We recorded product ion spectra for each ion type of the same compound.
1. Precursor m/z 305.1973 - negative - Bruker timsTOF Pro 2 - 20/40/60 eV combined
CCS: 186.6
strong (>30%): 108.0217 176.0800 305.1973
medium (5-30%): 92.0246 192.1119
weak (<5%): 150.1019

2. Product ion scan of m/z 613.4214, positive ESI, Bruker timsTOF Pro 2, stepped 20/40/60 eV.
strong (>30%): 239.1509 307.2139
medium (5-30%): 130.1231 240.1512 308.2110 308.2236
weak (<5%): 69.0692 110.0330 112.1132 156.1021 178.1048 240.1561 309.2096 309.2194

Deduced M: 306.2046 from 305.1973 as [M-H]-; 306.2071 from 613.4214 as [2M+H]+.
{"formula": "C16H26N4O2", "fragments": "from the [2M+H]+ precursor, 307.2139 C16H27N4O2+; 239.1509 C11H19N4O2+; 156.1021 C8H14NO2+; 130.1231 C7H16NO+; 112.1132 C7H14N+", "name": "N-[1-(1-cyclopropylethyl)-1H-pyrazol-4-yl]-4-(hydroxymethyl)-4-methylpiperidine-1-carboxamide", "smiles": "CC(C1CC1)n1cc(NC(=O)N2CCC(C)(CO)CC2)cn1"}
